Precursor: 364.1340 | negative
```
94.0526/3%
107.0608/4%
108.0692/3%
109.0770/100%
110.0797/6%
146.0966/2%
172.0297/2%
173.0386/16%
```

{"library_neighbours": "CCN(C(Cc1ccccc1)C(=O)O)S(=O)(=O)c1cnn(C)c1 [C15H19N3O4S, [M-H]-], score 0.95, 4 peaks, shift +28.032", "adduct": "[M-H]-", "neutral_mass": "365.1409", "formula": "C17H23N3O4S", "fragments": "173.0386 C6H9N2O2S-, 109.0770 C6H9N2-, 107.0608 C6H7N2-", "smiles": "CCC(Cc1ccc(NS(=O)(=O)c2c(C)nn(C)c2C)cc1)C(=O)O", "instrument": "Bruker timsTOF Pro 2", "collision_energy": "60 eV", "ccs": "178.2"}
